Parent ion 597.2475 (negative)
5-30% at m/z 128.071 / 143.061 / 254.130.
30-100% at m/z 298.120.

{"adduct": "[2M-H]-", "formula": "C16H17N3O3", "precursor_ion": "C32H33N6O6-", "smiles": "O=C(O)C1CCCN(C(=O)c2c[nH]nc2-c2ccccc2)C1", "name": "1-(3-phenyl-1H-pyrazole-4-carbonyl)piperidine-3-carboxylic acid", "instrument": "Bruker timsTOF Pro 2", "collision_energy": "20/40/60 eV combined", "ccs": "234.1"}
